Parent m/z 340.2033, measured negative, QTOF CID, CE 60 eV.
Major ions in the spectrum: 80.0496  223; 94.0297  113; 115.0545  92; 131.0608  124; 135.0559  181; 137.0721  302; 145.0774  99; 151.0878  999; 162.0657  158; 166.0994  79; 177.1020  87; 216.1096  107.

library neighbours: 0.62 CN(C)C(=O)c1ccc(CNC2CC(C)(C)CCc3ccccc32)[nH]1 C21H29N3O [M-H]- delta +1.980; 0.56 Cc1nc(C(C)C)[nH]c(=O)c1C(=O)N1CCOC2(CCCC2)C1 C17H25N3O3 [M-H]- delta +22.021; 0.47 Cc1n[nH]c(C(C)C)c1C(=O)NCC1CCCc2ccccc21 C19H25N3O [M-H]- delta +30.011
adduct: [M-H]-
formula: C20H27N3O2
fragments: 162.0657 C8H8N3O-; 151.0878 C8H11N2O-; 137.0721 C7H9N2O-; 135.0559 C7H7N2O-; 80.0496 C5H6N-
smiles: CN(C)C(=O)c1ccc(CN2CCCC2(CO)Cc2ccccc2)[nH]1
